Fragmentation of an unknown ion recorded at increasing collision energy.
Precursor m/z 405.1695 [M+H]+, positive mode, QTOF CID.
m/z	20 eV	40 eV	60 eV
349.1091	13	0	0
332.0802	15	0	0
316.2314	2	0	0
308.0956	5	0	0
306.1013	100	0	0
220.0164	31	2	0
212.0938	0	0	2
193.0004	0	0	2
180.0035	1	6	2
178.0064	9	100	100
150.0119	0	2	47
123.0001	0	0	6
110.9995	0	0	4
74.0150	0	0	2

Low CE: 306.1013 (C15H17ClN3O2+) most intense. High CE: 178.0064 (C9H5ClNO+) most intense.
Give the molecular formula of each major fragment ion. 349.1091 C16H18ClN4O3+, 332.0802 C16H15ClN3O3+, 306.1013 C15H17ClN3O2+, 220.0164 C11H7ClNO2+, 178.0064 C9H5ClNO+, 150.0119 C8H5ClN+. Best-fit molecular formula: C20H25ClN4O3. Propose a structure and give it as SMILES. Cc1onc(-c2ccccc2Cl)c1C(=O)N1CCN(C(=O)NC(C)(C)C)CC1.
